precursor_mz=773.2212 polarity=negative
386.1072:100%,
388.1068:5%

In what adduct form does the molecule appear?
[2M-H]-
Monoisotopic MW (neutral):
387.1140
What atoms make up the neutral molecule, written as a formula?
C20H21NO5S
Which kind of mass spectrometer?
Bruker timsTOF Pro 2
CE:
20 eV
CCS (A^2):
259.4
